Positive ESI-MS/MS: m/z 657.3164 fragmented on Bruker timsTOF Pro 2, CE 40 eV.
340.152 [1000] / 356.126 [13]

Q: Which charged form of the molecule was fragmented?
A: [2M+Na]+
Q: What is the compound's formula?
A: C18H23NO4
Q: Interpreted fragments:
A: 340.152 C18H23NNaO4+
